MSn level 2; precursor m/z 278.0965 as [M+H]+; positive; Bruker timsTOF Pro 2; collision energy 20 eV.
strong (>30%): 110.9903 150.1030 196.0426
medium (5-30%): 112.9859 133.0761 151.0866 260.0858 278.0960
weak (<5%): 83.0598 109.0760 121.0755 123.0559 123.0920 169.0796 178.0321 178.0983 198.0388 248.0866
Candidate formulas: C13H15N3O2S (+2.6 ppm), C11H20NO3PS (-3.3 ppm), C18H12FNO (-3.9 ppm), C6H18ClFN5O2P (+7.8 ppm), C10H19N3O2S2 (-9.5 ppm); 31 CHNOPSFCl formulas within 10 ppm
Based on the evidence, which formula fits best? C13H15N3O2S
Precursor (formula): C13H16N3O2S+
Which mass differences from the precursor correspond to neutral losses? H2O (water) to 260.0858
Functional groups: amide, thiophene, pyrazole
Annotated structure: Cn1cc(C2OCCC2NC(=O)c2ccsc2)cn1
